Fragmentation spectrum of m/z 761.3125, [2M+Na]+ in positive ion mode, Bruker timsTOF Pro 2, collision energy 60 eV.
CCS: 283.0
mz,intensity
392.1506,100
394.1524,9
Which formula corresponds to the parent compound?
C18H27NO5S
Proposed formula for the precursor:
C36H54N2NaO10S2+
